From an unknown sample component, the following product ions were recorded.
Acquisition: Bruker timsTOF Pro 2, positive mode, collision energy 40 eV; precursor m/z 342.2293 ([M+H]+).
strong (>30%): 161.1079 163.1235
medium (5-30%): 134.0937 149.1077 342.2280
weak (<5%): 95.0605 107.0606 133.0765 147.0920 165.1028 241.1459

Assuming [M+H]+, what neutral mass results? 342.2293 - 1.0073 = 341.2220 Da.
Mass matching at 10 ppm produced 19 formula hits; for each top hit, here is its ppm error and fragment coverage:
C19H27N5O +1.4 ppm, 97%
C16H28FN5O2 -2.0 ppm, 96%
C17H32N3O2P -3.5 ppm, 96%
C18H32ClN3O -4.0 ppm, 53%
C16H31N5OS -8.5 ppm, 96%
Parsimony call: C19H27N5O (+1.4 ppm, RDBE 9) beats C16H28FN5O2, which covers the fragments equally but needs more heteroatom kinds.
Fragment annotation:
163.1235 C10H15N2+, loss of C9H13N3O
161.1079 C10H13N2+, loss of C9H15N3O
149.1077 C9H13N2+, loss of C10H15N3O
133.0765 C8H9N2+, loss of C11H19N3O
95.0605 C5H7N2+, loss of C14H21N3O
Pieces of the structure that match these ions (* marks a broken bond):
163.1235 *Cc1ccc(N2CCCC2)nc1
161.1079 *Cc1ccc(N2CCCC2)nc1
149.1077 *c1ccc(N2CCCC2)nc1
95.0605 *C(*)c1cnn(C)c1
The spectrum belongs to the C19H27N5O compound Cn1cc(C2OCCCC2NCc2ccc(N3CCCC3)nc2)cn1.
